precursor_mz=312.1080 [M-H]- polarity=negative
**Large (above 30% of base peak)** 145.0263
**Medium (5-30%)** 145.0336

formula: C13H14F3N5O
precursor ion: C13H13F3N5O-
fragments: 145.0263 C7H4F3-
smiles: Cc1nnnn1CC(=O)N(C)Cc1cccc(C(F)(F)F)c1
name: N-methyl-2-(5-methyl-1H-1,2,3,4-tetrazol-1-yl)-N-{[3-(trifluoromethyl)phenyl]methyl}acetamide
instrument: Bruker timsTOF Pro 2
collision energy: 60 eV
ccs: 170.4
